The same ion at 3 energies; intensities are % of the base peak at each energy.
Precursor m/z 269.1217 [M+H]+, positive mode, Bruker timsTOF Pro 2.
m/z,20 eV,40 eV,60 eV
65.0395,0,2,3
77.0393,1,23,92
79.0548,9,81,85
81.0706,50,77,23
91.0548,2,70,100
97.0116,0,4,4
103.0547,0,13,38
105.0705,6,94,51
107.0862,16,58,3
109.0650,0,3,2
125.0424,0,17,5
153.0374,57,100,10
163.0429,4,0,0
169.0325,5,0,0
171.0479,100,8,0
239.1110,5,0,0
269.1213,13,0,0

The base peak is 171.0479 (C8H11O2S+) when the collision energy is low and 91.0548 (C7H7+) when it is high.
1. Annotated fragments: 171.0479 C8H11O2S+; 153.0374 C8H9OS+; 125.0424 C7H9S+; 107.0862 C8H11+; 105.0705 C8H9+; 103.0547 C8H7+; 91.0548 C7H7+; 81.0706 C6H9+
2. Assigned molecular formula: C14H20O3S
3. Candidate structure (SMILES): C1CCC(CS(=O)(=O)c2ccc(C)c(C)c2)OC1
4. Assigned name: 2-[(3,4-dimethylbenzenesulfonyl)methyl]oxane
